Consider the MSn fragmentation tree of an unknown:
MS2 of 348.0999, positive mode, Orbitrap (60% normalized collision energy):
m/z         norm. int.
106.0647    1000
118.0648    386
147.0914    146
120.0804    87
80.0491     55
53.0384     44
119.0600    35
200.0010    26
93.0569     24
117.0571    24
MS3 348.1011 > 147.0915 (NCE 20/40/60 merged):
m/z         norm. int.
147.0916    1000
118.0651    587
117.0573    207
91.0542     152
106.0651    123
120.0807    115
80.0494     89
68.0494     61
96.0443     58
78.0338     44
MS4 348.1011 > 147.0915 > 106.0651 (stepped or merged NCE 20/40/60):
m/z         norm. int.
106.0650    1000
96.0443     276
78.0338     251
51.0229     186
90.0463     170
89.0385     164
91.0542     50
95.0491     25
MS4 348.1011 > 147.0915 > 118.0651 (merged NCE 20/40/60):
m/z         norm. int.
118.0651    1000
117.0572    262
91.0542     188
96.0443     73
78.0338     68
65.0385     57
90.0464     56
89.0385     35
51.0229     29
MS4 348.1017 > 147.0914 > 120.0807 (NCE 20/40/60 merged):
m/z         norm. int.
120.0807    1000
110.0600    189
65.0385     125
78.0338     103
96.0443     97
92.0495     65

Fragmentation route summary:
C16H18N3O4S+ -(C7H7NO4S)-> C9H11N2+ -(C2H3N)-> C7H8N+
C16H18N3O4S+ -(C7H7NO4S)-> C9H11N2+ -(CH3N)-> C8H8N+
C16H18N3O4S+ -(C7H7NO4S)-> C9H11N2+ -(CHN)-> C8H10N+
Question: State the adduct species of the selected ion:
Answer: [M+H]+
Question: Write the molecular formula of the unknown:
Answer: C16H17N3O4S
Question: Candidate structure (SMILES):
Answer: Cc1cccc([N+](=O)[O-])c1S(=O)(=O)N1CCC(c2ccccn2)C1
